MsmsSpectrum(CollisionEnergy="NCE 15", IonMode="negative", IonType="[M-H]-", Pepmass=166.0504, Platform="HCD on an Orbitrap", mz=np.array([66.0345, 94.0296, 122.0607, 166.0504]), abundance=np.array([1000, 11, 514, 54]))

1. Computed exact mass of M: 167.0582
2. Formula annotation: C8H9NO3
3. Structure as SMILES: O=C(O)c1onc2c1CCCC2
